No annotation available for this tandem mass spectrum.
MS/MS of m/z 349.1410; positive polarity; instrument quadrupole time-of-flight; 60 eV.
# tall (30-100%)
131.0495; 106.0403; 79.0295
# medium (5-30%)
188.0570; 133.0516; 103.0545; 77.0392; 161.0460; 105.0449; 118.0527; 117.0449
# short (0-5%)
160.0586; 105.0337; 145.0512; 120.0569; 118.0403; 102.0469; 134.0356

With [M+H]+ as the ion type, we get M = 349.1410 - 1.0073 = 348.1337.
Entry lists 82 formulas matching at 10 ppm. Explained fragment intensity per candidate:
C18H16N6O2 +0.7 ppm, 86%
C15H17FN6O3 -2.6 ppm, 86%
C16H21N4O3P -4.0 ppm, 84%
Rather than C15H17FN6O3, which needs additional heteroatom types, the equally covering C18H16N6O2 is selected (+0.7 ppm, RDBE 14).
Diagnostic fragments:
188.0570 C8H6N5O+, loss of C10H11NO
133.0516 C6H5N4+, loss of C12H12N2O2
131.0495 C9H7O+, loss of C9H10N6O
103.0545 C8H7+, loss of C10H10N6O2
79.0295 C4H3N2+, loss of C14H14N4O2
77.0392 C6H5+, loss of C12H12N6O2; phenyl
Assigned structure CN(Cc1cc2ccccc2o1)C(=O)Nc1cnn(-c2ncccn2)c1; molecular formula C18H16N6O2.
